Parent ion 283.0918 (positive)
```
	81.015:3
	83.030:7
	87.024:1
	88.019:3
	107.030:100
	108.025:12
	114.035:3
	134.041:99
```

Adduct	[M+H]+
Candidate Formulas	C10H16F2N2O3S (-1.6 ppm), C13H15FN2O2S (+2.5 ppm), C6H15F4N4O2P (-8.3 ppm), C5H14ClF3N6O2 (+9.4 ppm); 35 CHNOPSFCl formulas within 10 ppm
Formula	C13H15FN2O2S
Precursor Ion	C13H16FN2O2S+
Fragments	134.041 C8H5FN+; 107.030 C7H4F+
Smiles	N#Cc1cc(F)ccc1CN1CCCS(=O)(=O)CC1
Instrument	Bruker timsTOF Pro 2
Collision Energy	60 eV
Ccs	160.3
